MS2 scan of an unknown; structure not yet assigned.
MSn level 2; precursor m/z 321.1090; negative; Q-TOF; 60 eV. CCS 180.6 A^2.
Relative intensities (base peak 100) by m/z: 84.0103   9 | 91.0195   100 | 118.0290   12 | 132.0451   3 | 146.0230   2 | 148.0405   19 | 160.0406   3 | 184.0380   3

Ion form [M-H]-; neutral M computed as 321.1090 + 1.0073 = 322.1163.
Mass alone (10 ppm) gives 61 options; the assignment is C15H18N2O6, error -0.7 ppm, RDBE 8.
Diagnostic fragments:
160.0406 C9H6NO2-, loss of C6H11NO4
148.0405 C8H6NO2-, loss of C7H11NO4
118.0290 C7H4NO-, loss of C8H13NO5
91.0195 C6H3O-, loss of C9H14N2O5
84.0103 C3H2NO2-, loss of C12H15NO4
Pretty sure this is c1(C(=O)N2CC(O)C(N(C)CC(=O)O)C2)cccc2c1OCO2 - formula checks out as C15H18N2O6.
